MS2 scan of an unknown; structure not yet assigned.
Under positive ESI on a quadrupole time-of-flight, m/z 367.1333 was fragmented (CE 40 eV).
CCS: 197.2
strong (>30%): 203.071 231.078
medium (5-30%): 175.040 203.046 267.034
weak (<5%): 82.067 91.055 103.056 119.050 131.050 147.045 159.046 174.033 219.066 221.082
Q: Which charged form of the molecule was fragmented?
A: [M+H]+
Q: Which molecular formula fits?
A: C17H22N2O5S
Q: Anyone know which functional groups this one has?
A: ester, primary amine, sulfonamide, benzene ring, piperidine, furan
Q: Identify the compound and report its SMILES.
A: S(=O)(=O)(c1ccc2oc(C(=O)OCC)c(C)c2c1)N1CCCC(N)C1
Q: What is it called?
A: ethyl 5-[(3-aminopiperidin-1-yl)sulfonyl]-3-methyl-1-benzofuran-2-carboxylate
